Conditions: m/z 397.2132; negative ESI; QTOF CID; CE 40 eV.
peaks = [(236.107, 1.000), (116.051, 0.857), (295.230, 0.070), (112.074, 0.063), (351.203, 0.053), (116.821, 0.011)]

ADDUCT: [M+HCOO]-
FORMULA: C22H28N2O2
PRECURSOR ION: C23H29N2O4-
SMILES: Cc1cccc(C(NC(=O)N2CCCC(CO)C2)c2cccc(C)c2)c1
NAME: N-[bis(3-methylphenyl)methyl]-3-(hydroxymethyl)piperidine-1-carboxamide
